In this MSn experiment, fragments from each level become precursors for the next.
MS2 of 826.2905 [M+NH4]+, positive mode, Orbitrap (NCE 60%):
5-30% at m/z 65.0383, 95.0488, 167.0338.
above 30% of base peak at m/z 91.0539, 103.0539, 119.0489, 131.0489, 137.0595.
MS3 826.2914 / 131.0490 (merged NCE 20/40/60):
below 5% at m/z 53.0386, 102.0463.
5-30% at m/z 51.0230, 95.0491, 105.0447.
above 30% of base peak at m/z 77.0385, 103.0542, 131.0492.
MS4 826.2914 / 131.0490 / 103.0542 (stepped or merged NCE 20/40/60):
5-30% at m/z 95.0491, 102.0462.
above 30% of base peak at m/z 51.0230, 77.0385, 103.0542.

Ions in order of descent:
C41H48NO17+, minus C32H41NO16 gives C9H7O+, minus CO gives C8H7+
Q: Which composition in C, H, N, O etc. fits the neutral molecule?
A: C41H44O17
Q: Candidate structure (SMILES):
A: O=C(C=Cc1ccccc1)OCC=C1C(OC2OC(CO)C(O)C(O)C2O)OC=C(C(=O)OCCc2ccc(O)c(O)c2)C1CC(=O)OCCc1ccc(O)c(O)c1
